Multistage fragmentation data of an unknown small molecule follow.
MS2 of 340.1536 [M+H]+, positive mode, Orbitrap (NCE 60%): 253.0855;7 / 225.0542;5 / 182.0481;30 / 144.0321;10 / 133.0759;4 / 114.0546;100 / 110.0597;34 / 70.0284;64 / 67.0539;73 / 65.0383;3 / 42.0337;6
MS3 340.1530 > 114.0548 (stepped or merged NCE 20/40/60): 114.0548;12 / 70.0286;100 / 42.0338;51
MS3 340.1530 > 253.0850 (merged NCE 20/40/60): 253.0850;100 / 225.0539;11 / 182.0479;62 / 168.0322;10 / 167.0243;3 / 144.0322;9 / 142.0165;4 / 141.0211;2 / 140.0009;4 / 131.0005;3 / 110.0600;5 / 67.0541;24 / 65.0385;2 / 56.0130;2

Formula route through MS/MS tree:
C15H23ClN5O2+ -(C10H15ClN4)-> C5H8NO2+
C15H23ClN5O2+ -(C4H9NO)-> C11H14ClN4O+
Q: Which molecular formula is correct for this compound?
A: C15H22ClN5O2
Q: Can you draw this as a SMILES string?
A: CN(c1ncc(Cl)cn1)C1CCN(C(=O)N2CCOCC2)CC1
